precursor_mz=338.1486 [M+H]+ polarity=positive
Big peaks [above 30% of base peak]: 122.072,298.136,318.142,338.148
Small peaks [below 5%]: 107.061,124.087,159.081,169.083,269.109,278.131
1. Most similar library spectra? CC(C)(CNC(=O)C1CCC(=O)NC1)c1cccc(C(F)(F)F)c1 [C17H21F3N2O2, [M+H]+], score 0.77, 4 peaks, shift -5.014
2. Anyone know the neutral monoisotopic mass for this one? 337.1402
3. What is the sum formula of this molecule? C17H18F3N3O
4. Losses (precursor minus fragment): FH (hydrogen fluoride) to 318.142
5. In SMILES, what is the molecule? CC(Cc1cccc(C(F)(F)F)c1)C(=O)N1CCc2[nH]ncc2C1
6. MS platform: Bruker timsTOF Pro 2
7. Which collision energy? 20 eV
8. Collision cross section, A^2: 169.8
